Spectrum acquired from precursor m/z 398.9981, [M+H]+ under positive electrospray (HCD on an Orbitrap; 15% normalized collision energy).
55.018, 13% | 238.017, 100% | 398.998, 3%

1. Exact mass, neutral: 397.9895
2. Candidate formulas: C12H10ClF6O4P (-0.3 ppm), C14H17Cl2O5PS (-0.8 ppm), C13H6F4O10 (+2.8 ppm), C16H12Cl2N2O4S (+3.4 ppm); 111 CHNOPSFCl formulas within 5 ppm
3. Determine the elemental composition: C16H12Cl2N2O4S
4. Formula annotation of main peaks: 238.017 C10H8NO4S+; 55.018 C3H3O+
5. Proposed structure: O=C(CCN1C(=O)c2ccccc2S1(=O)=O)Nc1cc(Cl)ccc1Cl
